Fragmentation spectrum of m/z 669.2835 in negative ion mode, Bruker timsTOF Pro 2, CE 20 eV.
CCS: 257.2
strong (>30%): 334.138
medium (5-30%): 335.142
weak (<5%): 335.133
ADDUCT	[2M-H]-
FORMULA	C17H19F2N3O2
RDBE	9
